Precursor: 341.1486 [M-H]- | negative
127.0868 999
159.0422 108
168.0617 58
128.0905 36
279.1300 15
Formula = C17H21F3N2O2
Rdbe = 7
Name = 1-acetyl-N-{[2-methyl-4-(trifluoromethyl)phenyl]methyl}piperidine-3-carboxamide
Smiles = CC(=O)N1CCCC(C(=O)NCc2ccc(C(F)(F)F)cc2C)C1
Instrument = Bruker timsTOF Pro 2
Collision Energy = 60 eV
Ccs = 183.0
